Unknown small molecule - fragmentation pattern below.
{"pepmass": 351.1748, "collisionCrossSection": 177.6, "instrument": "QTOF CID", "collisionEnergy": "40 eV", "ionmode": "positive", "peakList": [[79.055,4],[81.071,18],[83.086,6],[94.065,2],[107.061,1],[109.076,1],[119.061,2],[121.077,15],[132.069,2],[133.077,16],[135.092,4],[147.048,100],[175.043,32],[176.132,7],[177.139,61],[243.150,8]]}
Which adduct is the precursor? [M+H]+
Which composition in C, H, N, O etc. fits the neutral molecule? C18H26N2O3S
Structural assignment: CC(C)C1CN(C(=O)CC2CCCS(=O)(=O)C2)c2ccccc2N1
